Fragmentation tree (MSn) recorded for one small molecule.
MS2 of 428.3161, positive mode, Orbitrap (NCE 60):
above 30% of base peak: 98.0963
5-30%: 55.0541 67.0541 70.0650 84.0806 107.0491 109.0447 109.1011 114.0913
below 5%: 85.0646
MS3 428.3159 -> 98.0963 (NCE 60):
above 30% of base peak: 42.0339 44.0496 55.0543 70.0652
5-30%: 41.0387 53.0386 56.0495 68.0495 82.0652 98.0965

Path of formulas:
C27H42NO3+ -(C21H30O3)-> C6H12N+
Q: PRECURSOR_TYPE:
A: [M+H]+
Q: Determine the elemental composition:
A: C27H41NO3
Q: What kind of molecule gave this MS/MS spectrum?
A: Steroids and steroid derivatives / Steroidal alkaloids
Q: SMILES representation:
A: CC1=C2CC3C(CC(=O)C4CC(O)CCC43C)C2CCC12OC1CC(C)CNC1C2C
Q: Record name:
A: Peimisine
